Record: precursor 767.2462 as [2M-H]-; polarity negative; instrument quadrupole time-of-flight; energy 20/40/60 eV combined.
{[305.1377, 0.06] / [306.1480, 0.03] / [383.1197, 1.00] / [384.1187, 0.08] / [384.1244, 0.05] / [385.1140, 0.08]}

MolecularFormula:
C18H25ClN2O3S
